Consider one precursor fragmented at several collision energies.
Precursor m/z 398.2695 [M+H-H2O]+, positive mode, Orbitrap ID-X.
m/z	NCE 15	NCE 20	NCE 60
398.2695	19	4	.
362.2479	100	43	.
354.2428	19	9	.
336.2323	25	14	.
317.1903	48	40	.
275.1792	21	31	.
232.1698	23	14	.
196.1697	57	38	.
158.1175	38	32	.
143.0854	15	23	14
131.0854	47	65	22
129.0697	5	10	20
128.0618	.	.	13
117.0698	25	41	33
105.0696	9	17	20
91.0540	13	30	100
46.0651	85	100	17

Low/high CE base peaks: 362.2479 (C25H32NO+) / 91.0540 (C7H7+).
fragments	362.2479 C25H32NO+; 354.2428 C23H32NO2+; 336.2323 C23H30NO+; 317.1903 C23H25O+; 275.1792 C21H23+; 232.1698 C15H22NO+; 196.1697 C12H22NO+; 143.0854 C11H11+
formula	C25H37NO4
smiles	C(=CC(O)CCc1ccccc1)C1C(O)CC(O)C1CC=CCCCC(=O)NCC
name	Bimatoprost
